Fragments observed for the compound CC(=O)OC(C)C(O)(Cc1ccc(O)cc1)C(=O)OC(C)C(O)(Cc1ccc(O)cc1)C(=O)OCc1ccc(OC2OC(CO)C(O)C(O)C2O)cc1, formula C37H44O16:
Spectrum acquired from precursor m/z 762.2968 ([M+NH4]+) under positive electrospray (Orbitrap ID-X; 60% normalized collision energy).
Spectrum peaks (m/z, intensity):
tall (> 30 %) at m/z 107.049.
medium (5–30 %) at m/z 95.049.
short (≤ 5 %) at m/z 77.038 79.054 145.065 163.075.
